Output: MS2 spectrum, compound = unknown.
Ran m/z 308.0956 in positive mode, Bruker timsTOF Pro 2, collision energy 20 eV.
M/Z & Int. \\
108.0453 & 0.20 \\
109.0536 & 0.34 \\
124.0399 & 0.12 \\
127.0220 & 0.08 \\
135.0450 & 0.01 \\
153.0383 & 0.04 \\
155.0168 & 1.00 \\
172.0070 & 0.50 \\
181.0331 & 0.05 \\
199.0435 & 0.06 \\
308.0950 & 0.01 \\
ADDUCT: [M+H]+
NEUTRAL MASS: 307.0878
PRECURSOR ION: C15H18NO4S+
FORMULA: C15H17NO4S
RDBE: 8
GROUPS: phenol; aniline nitrogen; sulfonamide; benzene ring
SMILES: CCOc1ccc(C)cc1S(=O)(=O)Nc1cccc(O)c1
